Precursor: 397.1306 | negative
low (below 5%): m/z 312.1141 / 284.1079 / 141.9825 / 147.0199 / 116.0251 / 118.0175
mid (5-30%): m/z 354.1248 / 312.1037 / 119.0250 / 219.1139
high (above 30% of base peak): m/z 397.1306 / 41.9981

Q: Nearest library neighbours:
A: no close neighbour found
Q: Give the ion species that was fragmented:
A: [M-H]-
Q: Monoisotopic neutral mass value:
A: 398.1379
Q: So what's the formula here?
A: C23H18N4O3
Q: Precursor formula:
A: C23H17N4O3-
Q: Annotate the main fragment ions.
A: 41.9981 CNO-
Q: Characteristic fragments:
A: 41.9981 = cyanate
Q: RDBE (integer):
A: 17
Q: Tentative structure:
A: O=C(c1cnc2[nH]c(=O)[nH]c(=O)c2c1)N1Cc2ccccc2C(c2ccccc2)C1
Q: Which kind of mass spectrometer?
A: Orbitrap ID-X, MSn scans merged into one pseudo-MS2
Q: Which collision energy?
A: merged NCE 20/40/45/60
